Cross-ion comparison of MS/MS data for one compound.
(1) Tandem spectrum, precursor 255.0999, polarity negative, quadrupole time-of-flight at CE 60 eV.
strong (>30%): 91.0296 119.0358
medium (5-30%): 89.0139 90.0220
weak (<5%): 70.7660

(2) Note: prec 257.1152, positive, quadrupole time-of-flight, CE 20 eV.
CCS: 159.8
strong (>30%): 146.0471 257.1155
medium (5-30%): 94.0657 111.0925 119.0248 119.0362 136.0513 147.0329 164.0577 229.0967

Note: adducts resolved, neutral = 256.1072 from 255.0999 as [M-H]-, 256.1079 from 257.1152 as [M+H]+.
formula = C12H12N6O
fragments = from the [M+H]+ precursor, 229.0967 C11H11N5O+; 164.0577 C6H6N5O+; 147.0329 C6H3N4O+; 146.0471 C6H4N5+; 111.0925 C6H11N2+
smiles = N#CC1CCC(NC(=O)c2ccc3[nH]nnc3n2)C1
name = rac-N-[(1R,3S)-3-cyanocyclopentyl]-1H-[1,2,3]triazolo[4,5-b]pyridine-5-carboxamide
